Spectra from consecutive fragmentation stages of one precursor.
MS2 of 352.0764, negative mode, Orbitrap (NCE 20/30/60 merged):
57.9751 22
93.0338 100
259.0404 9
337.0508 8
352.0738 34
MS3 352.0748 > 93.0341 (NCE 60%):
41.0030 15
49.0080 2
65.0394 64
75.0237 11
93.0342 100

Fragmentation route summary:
C18H14N3O3S- -(C12H9N3O2S)-> C6H5O-
Adduct: [M-H]-
Formula: C18H15N3O3S
Smiles: COc1ccc(O)c(-c2csc3nc(COc4ccccc4)nn23)c1
Name: 2-[2-(Phenoxymethyl)thiazolo[3,2-b][1,2,4]triazol-6-yl]-4-methoxyphenol
